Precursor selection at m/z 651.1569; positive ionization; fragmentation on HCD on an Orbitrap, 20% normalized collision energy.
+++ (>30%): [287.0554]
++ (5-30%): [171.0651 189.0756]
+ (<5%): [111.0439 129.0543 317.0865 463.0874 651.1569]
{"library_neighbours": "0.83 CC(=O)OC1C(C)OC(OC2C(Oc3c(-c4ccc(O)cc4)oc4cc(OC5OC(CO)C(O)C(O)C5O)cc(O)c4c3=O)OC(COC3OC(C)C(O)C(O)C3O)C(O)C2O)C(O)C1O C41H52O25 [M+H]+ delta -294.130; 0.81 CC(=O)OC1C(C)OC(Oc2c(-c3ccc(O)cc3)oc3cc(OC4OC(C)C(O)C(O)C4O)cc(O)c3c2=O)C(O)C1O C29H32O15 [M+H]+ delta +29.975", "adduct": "[M+H]+", "formula": "C29H30O17", "fragments": "287.0554 C15H11O6+, 189.0756 C8H13O5+, 171.0651 C8H11O4+", "class": "Phenylpropanoids and polyketides > Flavonoids > Flavonoid glycosides", "smiles": "CC(=O)OC1C(O)C(C)OC(OC2C(Oc3cc(O)c4c(=O)cc(-c5ccc(O)c(O)c5)oc4c3)OC(C(=O)O)C(O)C2O)C1O"}
